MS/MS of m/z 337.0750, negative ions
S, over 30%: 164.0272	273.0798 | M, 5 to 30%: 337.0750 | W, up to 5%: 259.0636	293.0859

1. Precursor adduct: [M-H]-
2. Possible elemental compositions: C14H12F2N4O4 (-1.1 ppm), C10H16F5N2O3P (+1.2 ppm), C16H16ClFN2O3 (-3.2 ppm), C11H13F3N4O5 (-4.5 ppm), C20H10N4O2 (+5.6 ppm); 101 CHNOPSFCl formulas within 10 ppm
3. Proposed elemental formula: C16H16ClFN2O3
4. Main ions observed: 273.0798 C15H14ClN2O-; 164.0272 C9H7ClN-
5. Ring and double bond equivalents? 9
6. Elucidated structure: Cn1c(C(=O)N2CCC(CF)(C(=O)O)C2)c(Cl)c2ccccc21
7. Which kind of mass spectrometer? Bruker timsTOF Pro 2
8. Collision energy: 20 eV
9. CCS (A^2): 175.9
